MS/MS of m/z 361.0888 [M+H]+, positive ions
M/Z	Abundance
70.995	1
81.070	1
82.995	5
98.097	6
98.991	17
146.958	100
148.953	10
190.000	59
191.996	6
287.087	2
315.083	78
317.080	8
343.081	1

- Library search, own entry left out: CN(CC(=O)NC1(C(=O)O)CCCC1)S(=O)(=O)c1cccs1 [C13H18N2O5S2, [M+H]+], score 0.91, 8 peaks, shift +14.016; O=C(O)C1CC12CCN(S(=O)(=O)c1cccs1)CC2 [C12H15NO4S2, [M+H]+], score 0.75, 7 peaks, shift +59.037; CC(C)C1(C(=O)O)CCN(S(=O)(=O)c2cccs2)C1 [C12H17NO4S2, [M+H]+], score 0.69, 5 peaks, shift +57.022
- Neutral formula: C14H20N2O5S2
- Write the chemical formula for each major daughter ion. 315.083 C13H19N2O3S2+; 191.996 C5H6NO5S+; 190.000 C6H8NO2S2+; 146.958 C4H3O2S2+; 98.097 C6H12N+
- Neutral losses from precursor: CH2O2 (formic acid (or H2O + CO)) to 315.083
- Annotated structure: CN(CC(=O)NC1(C(=O)O)CCCCC1)S(=O)(=O)c1cccs1
- Instrument: Bruker timsTOF Pro 2
- Collision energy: 20/40/60 eV combined
- CCS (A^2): 176.2
